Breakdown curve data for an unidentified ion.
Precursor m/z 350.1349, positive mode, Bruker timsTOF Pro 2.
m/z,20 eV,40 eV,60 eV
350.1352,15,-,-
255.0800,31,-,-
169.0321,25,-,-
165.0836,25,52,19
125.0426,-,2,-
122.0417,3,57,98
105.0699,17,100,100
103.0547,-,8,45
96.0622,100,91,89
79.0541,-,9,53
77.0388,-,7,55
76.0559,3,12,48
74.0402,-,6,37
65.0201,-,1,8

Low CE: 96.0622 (C3H8F2N+) most intense. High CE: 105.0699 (C8H9+) most intense.
{"adduct": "[M+H]+", "fragments": "255.0800 C11H15N2O3S+, 169.0321 C8H9O2S+, 165.0836 C6H11F2N2O+, 122.0417 C4H6F2NO+, 105.0699 C8H9+, 103.0547 C8H7+, 96.0622 C3H8F2N+, 77.0388 C6H5+", "formula": "C14H21F2N3O3S", "smiles": "C(F)(F)CN(C)C(=O)NCCNS(=O)(=O)c1cc(C)ccc1C"}
